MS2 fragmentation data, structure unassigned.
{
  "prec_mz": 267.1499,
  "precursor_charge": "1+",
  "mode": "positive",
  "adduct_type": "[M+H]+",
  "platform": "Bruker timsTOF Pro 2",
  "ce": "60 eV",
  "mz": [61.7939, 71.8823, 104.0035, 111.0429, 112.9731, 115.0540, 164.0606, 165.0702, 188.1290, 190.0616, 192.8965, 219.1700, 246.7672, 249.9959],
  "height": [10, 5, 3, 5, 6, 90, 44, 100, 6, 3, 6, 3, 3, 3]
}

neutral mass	266.1419
precursor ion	C17H19N2O+
fragments	165.0702 C13H9+; 164.0606 C13H8+
formula	C17H18N2O
rdbe	10
groups	amide, primary amine, benzene ring
smiles	CC(N)C(=O)N(C)C1c2ccccc2-c2ccccc21
